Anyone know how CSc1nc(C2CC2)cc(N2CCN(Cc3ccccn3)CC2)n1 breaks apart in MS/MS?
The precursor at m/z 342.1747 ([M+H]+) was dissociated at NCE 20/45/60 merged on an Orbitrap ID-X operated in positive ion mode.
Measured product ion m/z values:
+++ (30-100%): 208.090,342.174
++ (5-30%): 110.060,135.091,162.102,192.059,234.106
+ (0-5%): 92.049,93.057,118.065,188.118,193.067
